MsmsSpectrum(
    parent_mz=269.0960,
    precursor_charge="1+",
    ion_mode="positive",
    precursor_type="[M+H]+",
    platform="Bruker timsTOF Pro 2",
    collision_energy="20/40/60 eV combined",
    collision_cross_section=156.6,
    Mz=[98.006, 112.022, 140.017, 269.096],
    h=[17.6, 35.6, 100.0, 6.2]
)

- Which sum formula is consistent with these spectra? C12H16N2O3S
- Ion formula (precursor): C12H17N2O3S+
- Which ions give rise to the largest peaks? 140.017 C6H6NOS+; 112.022 C5H6NS+; 98.006 C4H4NS+
- Structure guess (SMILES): O=C(O)C1CCCN(C(=O)CCc2nccs2)C1
- Compound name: 1-[3-(1,3-thiazol-2-yl)propanoyl]piperidine-3-carboxylic acid
